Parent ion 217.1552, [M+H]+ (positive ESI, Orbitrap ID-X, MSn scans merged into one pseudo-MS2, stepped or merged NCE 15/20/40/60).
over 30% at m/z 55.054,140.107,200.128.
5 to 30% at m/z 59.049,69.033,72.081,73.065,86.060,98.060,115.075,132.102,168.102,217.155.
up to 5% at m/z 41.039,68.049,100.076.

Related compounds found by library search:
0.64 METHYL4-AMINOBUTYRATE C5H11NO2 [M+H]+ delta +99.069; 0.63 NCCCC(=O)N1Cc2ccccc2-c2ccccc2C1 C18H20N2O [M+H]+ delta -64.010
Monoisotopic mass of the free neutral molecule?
216.1474
Predicted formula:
C10H20N2O3
Assigned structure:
CC(C)(CNC(=O)CCCN)C(=O)OC
